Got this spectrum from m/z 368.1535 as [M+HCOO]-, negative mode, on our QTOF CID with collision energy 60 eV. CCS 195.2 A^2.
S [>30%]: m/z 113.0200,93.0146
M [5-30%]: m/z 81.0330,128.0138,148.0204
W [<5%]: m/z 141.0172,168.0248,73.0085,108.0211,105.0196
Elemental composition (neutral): C15H19F2N5O
Give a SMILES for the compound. CN(C)CCn1cc(NC(=O)NCc2cc(F)ccc2F)cn1
